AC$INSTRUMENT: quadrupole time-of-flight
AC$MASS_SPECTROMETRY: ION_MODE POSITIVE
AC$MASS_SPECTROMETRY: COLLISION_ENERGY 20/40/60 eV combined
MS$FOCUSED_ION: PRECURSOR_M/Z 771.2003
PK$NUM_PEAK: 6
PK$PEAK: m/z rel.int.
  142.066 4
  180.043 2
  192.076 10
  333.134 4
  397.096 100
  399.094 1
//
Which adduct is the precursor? [2M+Na]+. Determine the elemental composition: C17H18N4O4S. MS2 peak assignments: 192.076 C7H11N3NaO2+. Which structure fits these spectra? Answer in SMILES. Cc1nnc(C2CN(S(=O)(=O)Cc3cccc4cccnc34)CCO2)o1.
